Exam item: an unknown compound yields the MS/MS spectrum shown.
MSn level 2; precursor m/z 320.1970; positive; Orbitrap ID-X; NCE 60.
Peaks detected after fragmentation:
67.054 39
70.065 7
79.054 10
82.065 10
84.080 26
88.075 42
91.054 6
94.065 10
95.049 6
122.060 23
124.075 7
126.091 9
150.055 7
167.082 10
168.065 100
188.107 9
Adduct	[M+H]+
Formula	C17H25N3O3
Smiles	O=C(NCC1(N2CCOCC2)CCC1)c1noc2c1CCCC2
